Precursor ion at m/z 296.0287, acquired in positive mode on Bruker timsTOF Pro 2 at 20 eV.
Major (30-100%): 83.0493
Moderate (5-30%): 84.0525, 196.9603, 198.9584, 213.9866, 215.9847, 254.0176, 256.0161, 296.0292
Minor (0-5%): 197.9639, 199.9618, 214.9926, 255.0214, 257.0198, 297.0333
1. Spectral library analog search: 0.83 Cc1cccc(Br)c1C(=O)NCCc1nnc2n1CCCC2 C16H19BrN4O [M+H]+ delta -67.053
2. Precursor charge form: [M+H-NH3]+
3. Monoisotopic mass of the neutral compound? 312.0473
4. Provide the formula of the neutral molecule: C13H17BrN2O2
5. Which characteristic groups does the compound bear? amide, benzene ring, aryl bromide
6. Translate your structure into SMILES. Cc1cc(Br)cc(C(=O)NC(C)(C)CC(N)=O)c1
